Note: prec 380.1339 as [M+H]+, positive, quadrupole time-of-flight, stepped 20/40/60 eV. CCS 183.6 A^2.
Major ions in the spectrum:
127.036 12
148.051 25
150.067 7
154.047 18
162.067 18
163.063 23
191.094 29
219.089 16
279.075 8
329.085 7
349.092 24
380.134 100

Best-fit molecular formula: C17H16F3N5O2. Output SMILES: CCN(CC(=O)Nc1ccccc1C(F)(F)F)c1ncnc2onc(C)c12.
